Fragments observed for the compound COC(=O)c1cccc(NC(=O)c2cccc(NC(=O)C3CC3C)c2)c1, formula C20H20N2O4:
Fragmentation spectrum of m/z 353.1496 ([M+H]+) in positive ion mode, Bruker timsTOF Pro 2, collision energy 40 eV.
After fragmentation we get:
moderate [5-30%]:
120.045	146.024	174.092	211.087	239.081	321.123
intense [above 30% of base peak]:
83.050	202.087
Collision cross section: 194.4
